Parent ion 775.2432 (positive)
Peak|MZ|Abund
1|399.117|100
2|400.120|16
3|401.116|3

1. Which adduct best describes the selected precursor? [2M+Na]+
2. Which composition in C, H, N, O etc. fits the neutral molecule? C16H22F2N2O4S
3. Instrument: Bruker timsTOF Pro 2
4. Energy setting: 40 eV
5. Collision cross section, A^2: 273.3
